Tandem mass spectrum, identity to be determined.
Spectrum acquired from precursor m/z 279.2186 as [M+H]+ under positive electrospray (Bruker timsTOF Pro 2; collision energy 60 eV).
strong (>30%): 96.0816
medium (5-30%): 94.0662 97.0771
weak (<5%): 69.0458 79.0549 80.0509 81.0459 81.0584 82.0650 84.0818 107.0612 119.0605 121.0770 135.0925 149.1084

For [M+H]+ the neutral molecule weighs 279.2186 - 1.0073 = 278.2113.
Got 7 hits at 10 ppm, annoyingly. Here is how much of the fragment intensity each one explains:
C12H27FN4O2 -1.7 ppm, 18%
C15H26N4O +2.4 ppm, 100%
C13H31N2O2P -3.6 ppm, 7%
C14H31ClN2O -4.2 ppm, 2%
C8H23FN10 +7.9 ppm, 86%
Consensus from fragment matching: C15H26N4O (+2.4 ppm error, RDBE 5).
MS2 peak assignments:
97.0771 C5H9N2+, loss of C10H18N2O
96.0816 C6H10N+, loss of C9H17N3O
94.0662 C6H8N+, loss of C9H19N3O
81.0584 C5H7N+, loss of C10H20N3O
80.0509 C5H6N+, loss of C10H21N3O
Substructure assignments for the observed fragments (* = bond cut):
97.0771 *c1nccn1CC
96.0816 *CN1CCCCC1*
94.0662 *CN1CCCCC1*
81.0584 *C1CCCCN1*
Hence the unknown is CCCNC(=O)CN1CCCCC1c1nccn1CC, corresponding to C15H26N4O.
